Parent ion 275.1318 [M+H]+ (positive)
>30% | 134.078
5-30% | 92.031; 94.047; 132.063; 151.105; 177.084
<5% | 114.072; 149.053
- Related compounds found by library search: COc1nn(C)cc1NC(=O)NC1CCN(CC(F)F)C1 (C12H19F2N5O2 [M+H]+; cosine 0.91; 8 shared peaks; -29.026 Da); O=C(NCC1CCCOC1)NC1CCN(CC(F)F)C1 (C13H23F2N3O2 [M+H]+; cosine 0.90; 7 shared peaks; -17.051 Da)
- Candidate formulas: C11H16F2N4O2 (+1.4 ppm), C8H17F3N4O3 (-2.7 ppm), C17H14N4 (+9.8 ppm); 17 CHNOPSFCl formulas within 10 ppm
- Deduce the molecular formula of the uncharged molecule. C11H16F2N4O2
- RDB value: 5
- Notes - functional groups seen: tertiary amine; urea; pyrrolidine
- Structure, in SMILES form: Cc1nocc1NC(=O)NC1CCN(CC(F)F)C1
- MS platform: Bruker timsTOF Pro 2
- Energy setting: 40 eV
- CCS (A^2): 161.5
